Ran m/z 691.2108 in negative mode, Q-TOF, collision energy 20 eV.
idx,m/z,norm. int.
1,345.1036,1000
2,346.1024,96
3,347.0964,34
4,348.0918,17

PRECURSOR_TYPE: [2M-H]-. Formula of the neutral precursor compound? C16H18N4O3S.
